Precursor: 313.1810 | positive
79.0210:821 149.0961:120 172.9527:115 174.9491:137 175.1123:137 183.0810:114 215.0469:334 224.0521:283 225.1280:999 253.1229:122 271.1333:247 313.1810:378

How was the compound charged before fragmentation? [M+H]+. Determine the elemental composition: C20H24O3. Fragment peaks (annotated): 271.1333 C17H19O3+, 225.1280 C16H17O+, 175.1123 C12H15O+. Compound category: Oxosteroids. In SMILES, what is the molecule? CC(C)c1ccc2c(c1O)CCC1C3=C(CCC21C)C(=O)OC3. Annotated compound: Triptophenolide. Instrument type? Orbitrap ID-X. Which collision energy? 30% (normalized).
